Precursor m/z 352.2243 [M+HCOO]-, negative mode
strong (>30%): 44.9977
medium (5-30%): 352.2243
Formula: C17H29N3O2
Smiles: C1CCC2CCC(NC(=O)N3CC(C)C(C(N)=O)C3)CC2C1
Instrument: Orbitrap ID-X
Collision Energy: 15% (normalized)
